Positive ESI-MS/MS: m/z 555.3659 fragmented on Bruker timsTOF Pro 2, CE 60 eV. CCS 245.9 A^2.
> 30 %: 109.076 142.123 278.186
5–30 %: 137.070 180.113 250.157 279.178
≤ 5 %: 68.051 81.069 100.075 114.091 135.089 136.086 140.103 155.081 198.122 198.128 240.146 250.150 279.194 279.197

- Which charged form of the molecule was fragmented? [2M+H]+
- Which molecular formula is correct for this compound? C15H23N3O2
- Which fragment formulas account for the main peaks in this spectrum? 278.186 C15H24N3O2+; 180.113 C9H14N3O+; 142.123 C8H16NO+; 137.070 C7H9N2O+; 109.076 C6H9N2+
- Structurally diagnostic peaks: 100.075 = methylene-morpholinium
- Output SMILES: Cc1n[nH]c(C)c1CC(=O)N1CCOCC1C1CCC1
